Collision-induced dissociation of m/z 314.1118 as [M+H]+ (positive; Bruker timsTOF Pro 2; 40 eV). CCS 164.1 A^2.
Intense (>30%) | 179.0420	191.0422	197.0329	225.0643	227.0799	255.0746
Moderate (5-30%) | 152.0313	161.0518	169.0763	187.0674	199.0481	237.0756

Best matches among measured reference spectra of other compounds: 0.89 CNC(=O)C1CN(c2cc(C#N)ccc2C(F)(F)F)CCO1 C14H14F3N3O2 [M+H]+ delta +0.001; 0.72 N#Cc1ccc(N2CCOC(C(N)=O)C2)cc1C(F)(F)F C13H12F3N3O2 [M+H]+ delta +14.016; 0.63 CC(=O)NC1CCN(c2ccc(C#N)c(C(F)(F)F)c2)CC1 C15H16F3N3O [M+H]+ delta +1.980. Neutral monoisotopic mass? 313.1038. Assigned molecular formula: C14H14F3N3O2. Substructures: amide; aniline nitrogen; nitrile; benzene ring; morpholine; trifluoromethyl. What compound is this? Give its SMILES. c1(C#N)cc(N2CCOC(C(=O)NC)C2)ccc1C(F)(F)F.
